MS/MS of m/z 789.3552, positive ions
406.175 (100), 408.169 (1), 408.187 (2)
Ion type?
[2M+Na]+
Monoisotopic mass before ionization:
383.1845
What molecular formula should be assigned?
C21H25N3O4
Which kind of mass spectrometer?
Bruker timsTOF Pro 2
Collision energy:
20/40/60 eV combined
Collision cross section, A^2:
283.2
